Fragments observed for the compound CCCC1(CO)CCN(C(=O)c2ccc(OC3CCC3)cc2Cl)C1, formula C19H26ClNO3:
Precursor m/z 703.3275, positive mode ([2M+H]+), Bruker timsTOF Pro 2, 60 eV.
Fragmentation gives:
92.0472/0.064 130.1357/0.058 154.9923/0.626 207.1166/0.419 209.0371/0.335 211.0324/0.517 217.0797/1.000 218.0859/0.542 261.1251/0.575 352.1657/0.909
Collision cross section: 268.9
